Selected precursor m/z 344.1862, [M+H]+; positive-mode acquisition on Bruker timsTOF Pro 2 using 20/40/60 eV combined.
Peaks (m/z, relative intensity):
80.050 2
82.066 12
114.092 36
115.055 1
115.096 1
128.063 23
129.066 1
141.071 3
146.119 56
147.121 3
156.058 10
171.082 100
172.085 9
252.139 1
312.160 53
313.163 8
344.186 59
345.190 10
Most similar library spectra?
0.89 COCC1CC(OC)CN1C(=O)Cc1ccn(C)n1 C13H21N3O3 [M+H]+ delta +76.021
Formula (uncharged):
C20H25NO4
Annotation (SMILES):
COCC1CC(OC)CN1C(=O)Cc1cccc2ccc(OC)cc12
What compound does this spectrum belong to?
1-[(2S,4S)-4-methoxy-2-(methoxymethyl)pyrrolidin-1-yl]-2-(7-methoxynaphthalen-1-yl)ethan-1-one
